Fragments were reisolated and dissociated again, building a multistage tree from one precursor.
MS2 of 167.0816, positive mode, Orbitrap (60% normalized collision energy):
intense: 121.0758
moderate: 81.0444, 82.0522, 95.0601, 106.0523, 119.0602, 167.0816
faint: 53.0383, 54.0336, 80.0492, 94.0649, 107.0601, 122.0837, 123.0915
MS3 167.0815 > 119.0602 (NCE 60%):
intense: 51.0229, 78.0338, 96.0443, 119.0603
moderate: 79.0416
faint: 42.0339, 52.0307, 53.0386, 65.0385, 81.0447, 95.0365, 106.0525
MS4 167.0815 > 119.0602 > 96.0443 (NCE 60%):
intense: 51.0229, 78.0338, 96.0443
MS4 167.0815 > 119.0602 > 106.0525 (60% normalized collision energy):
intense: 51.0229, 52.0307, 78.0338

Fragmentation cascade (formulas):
C8H11N2O2+ -(CH4O2)-> C7H7N2+ -(CH)-> C6H6N2+
Adduct	[M+H]+
Formula	C8H10N2O2
Smiles	O=C(O)C1CCn2ccnc2C1
